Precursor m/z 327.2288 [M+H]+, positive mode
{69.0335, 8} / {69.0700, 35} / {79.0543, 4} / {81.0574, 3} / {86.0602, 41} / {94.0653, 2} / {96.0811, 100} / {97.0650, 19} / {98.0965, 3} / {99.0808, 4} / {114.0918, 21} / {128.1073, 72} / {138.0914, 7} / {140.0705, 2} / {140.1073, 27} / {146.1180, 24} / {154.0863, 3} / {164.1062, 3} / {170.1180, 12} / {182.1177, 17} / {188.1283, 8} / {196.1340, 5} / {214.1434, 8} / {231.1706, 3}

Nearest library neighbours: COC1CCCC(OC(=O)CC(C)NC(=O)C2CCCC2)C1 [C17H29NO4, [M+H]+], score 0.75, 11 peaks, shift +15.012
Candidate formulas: C18H26N6 (-1.1 ppm), C20H29F3 (-1.9 ppm), C17H30N2O4 (+3.0 ppm), C15H32F2N2OS (+3.6 ppm), C22H30O2 (-9.4 ppm); 18 CHNOPSFCl formulas within 10 ppm
Elemental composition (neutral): C17H30N2O4
Fragmentation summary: 146.1180 C7H16NO2+; 140.1073 C8H14NO+; 128.1073 C7H14NO+; 114.0918 C6H12NO+; 97.0650 C6H9O+; 96.0811 C6H10N+; 86.0602 C4H8NO+; 69.0700 C5H9+
What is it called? N-{4-[4-hydroxy-4-(methoxymethyl)piperidin-1-yl]-4-oxobutan-2-yl}cyclopentanecarboxamide
Assigned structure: COCC1(O)CCN(C(=O)CC(C)NC(=O)C2CCCC2)CC1
Which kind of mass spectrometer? Bruker timsTOF Pro 2
Which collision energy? 40 eV
CCS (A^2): 187.0
